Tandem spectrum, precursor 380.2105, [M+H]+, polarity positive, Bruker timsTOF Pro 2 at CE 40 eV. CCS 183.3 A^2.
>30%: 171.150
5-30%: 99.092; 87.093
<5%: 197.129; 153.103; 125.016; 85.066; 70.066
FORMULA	C20H30ClN3O2
GROUPS	tertiary amine, urea, benzene ring, piperazine, aryl chloride
SMILES	CC(C)(CNC(=O)N1CCN(C2CCOCC2)CC1)c1ccc(Cl)cc1
